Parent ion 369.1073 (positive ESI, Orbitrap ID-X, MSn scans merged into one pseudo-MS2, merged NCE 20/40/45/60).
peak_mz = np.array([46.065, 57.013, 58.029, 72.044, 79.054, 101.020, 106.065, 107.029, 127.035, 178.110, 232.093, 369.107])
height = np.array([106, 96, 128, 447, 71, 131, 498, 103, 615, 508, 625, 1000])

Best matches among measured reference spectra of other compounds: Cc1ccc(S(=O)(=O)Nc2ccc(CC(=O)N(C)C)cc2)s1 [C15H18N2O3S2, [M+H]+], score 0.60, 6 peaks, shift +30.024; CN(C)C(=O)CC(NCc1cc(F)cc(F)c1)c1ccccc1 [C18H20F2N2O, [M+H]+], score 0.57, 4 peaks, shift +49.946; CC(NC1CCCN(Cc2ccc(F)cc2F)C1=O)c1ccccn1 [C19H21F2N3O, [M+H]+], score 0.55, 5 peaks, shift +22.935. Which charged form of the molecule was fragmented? [M+H]+. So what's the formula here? C17H18F2N2O3S. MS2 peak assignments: 178.110 C10H14N2O+, 127.035 C7H5F2+, 106.065 C7H8N+, 72.044 C3H6NO+, 58.029 C2H4NO+. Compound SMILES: CN(C)C(=O)Cc1ccc(NS(=O)(=O)Cc2cc(F)cc(F)c2)cc1.
